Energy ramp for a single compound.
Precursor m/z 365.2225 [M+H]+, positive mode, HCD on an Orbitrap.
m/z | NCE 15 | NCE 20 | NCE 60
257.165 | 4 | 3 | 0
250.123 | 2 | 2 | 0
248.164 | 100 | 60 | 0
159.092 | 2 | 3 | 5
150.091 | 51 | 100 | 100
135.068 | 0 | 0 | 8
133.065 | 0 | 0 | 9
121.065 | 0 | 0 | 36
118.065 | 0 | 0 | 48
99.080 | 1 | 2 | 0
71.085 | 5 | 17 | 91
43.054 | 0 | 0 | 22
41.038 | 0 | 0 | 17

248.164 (C15H22NO2+) is most intense at low collision energy but is overtaken by 150.091 (C9H12NO+) at high collision energy.
{"formula": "C23H28N2O2", "smiles": "CCC(CC)C(=O)NCC(c1ccc(OC)cc1)c1c[nH]c2ccccc12"}
